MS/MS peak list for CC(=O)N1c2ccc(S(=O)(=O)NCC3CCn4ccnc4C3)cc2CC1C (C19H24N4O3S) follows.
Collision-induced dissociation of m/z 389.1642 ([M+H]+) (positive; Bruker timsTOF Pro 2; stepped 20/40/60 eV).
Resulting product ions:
389.1653 (100), 148.0763 (42), 174.0920 (37), 121.0764 (16), 132.0814 (10), 238.0544 (6), 117.0579 (6), 190.0868 (6), 152.1188 (5), 105.0703 (3), 347.1532 (3), 131.0736 (3), 146.0970 (3), 180.0487 (2), 135.0922 (2)
CCS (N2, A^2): 187.1
